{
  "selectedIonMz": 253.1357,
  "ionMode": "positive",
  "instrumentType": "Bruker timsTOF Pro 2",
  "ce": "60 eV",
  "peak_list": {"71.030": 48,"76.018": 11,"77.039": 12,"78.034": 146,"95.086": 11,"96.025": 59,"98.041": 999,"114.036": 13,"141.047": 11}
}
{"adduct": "[M+H]+", "formula": "C13H17FN2O2", "name": "3-fluoro-N-[(1s,4s)-4-(hydroxymethyl)cyclohexyl]pyridine-4-carboxamide", "smiles": "C(O)C1CCC(NC(=O)c2ccncc2F)CC1"}
